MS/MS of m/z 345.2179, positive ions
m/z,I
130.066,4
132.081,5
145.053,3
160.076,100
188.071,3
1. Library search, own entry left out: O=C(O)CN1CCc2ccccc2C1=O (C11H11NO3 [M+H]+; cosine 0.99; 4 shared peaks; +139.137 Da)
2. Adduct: [M+H]+
3. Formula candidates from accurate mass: C17H29FN2O4 (-1.5 ppm), C20H28N2O3 (+1.8 ppm), C10H29FN8O2S (-3.5 ppm), C16H32F3O2P (+4.1 ppm), C15H28F4N2O2 (+5.6 ppm); 27 CHNOPSFCl formulas within 10 ppm
4. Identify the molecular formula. C20H28N2O3
5. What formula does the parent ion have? C20H29N2O3+
6. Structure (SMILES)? CCC1(CC)C(NC(=O)CN2CCc3ccccc3C2=O)CC1OC
7. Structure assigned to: N-(2,2-diethyl-3-methoxycyclobutyl)-2-(1-oxo-1,2,3,4-tetrahydroisoquinolin-2-yl)acetamide
8. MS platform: Bruker timsTOF Pro 2
9. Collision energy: 40 eV
10. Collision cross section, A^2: 265.0
